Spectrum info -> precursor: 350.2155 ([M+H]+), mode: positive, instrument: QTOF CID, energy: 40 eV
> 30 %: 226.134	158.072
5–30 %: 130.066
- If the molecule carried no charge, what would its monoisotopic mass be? 349.2078
- Formula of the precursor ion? C18H26F2N5+
- Give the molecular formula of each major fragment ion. 226.134 C14H16N3+; 158.072 C9H8N3+; 130.066 C9H8N+
- m/z 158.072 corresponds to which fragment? C9H8N3+
- From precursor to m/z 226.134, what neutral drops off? C4H10F2N2
- Neutral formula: C18H25F2N5
- Total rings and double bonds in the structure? 8
- Predicted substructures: primary amine, secondary amine, pyridine, pyrazole
- What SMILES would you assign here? NCCC(NCc1cn(C2CCCC2)nc1-c1ccccn1)C(F)F
